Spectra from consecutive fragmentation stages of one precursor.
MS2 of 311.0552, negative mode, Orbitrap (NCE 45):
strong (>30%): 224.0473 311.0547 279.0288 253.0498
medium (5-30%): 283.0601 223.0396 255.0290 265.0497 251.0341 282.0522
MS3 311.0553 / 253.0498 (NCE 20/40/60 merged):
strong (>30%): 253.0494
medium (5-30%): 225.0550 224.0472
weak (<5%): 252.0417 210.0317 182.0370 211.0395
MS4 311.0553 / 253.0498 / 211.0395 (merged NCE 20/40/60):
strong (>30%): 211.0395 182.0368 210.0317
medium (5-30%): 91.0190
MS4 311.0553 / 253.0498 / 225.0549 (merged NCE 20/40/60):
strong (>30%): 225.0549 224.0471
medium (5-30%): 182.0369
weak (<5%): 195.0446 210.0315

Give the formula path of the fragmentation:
C17H11O6-, minus C2H2O2 gives C15H9O4-, minus C2H2O gives C13H7O3-
C17H11O6-, minus C2H2O2 gives C15H9O4-, minus CO gives C14H9O3-
ADDUCT	[M-H]-
FORMULA	C17H12O6
CLASS	Benzenoids > Anthracenes > Anthracenecarboxylic acids and derivatives
NP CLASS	Polyketides / Polycyclic aromatic polyketides / Anthraquinones and anthrones
SMILES	COC(=O)c1c(O)cc2c(c1C)C(=O)c1c(O)cccc1C2=O
NAME	aloesaponarin I
